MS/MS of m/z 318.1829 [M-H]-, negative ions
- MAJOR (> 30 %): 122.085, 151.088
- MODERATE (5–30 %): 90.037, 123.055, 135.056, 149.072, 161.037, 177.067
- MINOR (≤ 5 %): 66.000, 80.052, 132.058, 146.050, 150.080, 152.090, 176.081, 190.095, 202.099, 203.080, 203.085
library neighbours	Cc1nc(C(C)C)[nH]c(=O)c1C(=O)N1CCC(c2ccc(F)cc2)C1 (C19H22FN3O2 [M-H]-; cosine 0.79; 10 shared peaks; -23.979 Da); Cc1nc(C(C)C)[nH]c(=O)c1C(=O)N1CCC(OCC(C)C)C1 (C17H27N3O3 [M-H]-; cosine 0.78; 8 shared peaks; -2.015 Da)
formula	C17H25N3O3
smiles	Cc1nc(C(C)C)[nH]c(=O)c1C(=O)N1CCOC2(CCCC2)C1
name	6-methyl-5-{6-oxa-9-azaspiro[4.5]decane-9-carbonyl}-2-(propan-2-yl)-3,4-dihydropyrimidin-4-one
instrument	Bruker timsTOF Pro 2
collision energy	60 eV
ccs	256.1
